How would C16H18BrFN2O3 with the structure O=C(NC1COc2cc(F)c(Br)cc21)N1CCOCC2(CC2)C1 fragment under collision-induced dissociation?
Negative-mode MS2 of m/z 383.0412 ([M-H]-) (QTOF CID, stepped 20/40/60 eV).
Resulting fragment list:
- 78.919 24.6
- 212.936 61.1
- 255.941 100.0
- 383.041 58.5
Ion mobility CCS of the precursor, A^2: 179.1
